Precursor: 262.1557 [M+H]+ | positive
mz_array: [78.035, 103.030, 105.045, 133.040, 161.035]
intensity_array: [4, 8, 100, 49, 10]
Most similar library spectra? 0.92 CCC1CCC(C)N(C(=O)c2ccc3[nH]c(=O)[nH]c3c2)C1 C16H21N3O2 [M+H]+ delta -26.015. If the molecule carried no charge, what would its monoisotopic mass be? 261.1477. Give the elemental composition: C14H19N3O2. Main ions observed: 161.035 C8H5N2O2+, 133.040 C7H5N2O+, 105.045 C6H5N2+. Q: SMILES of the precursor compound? CC(C)N(C(=O)Cn1cc(C#N)ccc1=O)C(C)C. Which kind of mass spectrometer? Bruker timsTOF Pro 2. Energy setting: 40 eV.
